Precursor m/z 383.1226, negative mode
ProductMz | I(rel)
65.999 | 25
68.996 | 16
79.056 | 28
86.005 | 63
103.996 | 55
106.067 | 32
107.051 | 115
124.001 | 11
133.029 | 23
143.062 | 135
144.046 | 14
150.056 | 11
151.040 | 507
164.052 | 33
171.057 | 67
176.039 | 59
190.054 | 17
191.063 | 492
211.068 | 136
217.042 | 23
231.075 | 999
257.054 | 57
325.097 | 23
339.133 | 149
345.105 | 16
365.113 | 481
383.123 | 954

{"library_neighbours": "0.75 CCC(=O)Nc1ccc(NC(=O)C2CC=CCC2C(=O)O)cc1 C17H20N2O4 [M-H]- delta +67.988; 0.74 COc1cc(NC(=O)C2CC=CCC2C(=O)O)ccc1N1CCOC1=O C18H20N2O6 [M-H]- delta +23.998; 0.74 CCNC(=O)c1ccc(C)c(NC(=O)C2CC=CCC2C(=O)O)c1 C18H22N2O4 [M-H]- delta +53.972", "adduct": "[M-H]-", "candidate_formulas": "C18H19F3N2O4 (+0.5 ppm), C14H29N2O4PS2 (-2.0 ppm), C12H22ClFN6O5 (-6.6 ppm); 132 CHNOPSFCl formulas within 10 ppm", "formula": "C18H19F3N2O4", "precursor_ion": "C18H18F3N2O4-", "smiles": "Cc1ccc(C(=O)NCC(F)(F)F)cc1NC(=O)C1CC=CCC1C(=O)O", "name": "6-({2-methyl-5-[(2,2,2-trifluoroethyl)carbamoyl]phenyl}carbamoyl)cyclohex-3-ene-1-carboxylic acid", "instrument": "Bruker timsTOF Pro 2", "collision_energy": "stepped 20/40/60 eV", "ccs": "186.8"}
